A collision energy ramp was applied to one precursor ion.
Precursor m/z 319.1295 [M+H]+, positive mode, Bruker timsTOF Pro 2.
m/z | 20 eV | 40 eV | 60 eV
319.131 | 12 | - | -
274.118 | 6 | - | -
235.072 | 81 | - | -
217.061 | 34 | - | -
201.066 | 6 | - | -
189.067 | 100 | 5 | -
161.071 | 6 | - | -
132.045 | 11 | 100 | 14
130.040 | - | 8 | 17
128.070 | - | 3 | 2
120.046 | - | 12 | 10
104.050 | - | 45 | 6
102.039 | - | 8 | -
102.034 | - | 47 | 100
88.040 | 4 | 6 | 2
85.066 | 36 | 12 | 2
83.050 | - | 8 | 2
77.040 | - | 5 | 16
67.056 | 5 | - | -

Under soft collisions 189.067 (C10H9N2O2+) leads; under hard collisions 102.034 (C7H4N+) leads.
{"fragments": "235.072 C11H11N2O4+; 217.061 C11H9N2O3+; 189.067 C10H9N2O2+; 132.045 C8H6NO+; 120.046 C7H6NO+; 104.050 C7H6N+; 102.034 C7H4N+; 85.066 C5H9O+", "formula": "C16H18N2O5", "smiles": "N#Cc1ccc(OCC(=O)N(CC(=O)O)C2CCOCC2)cc1"}
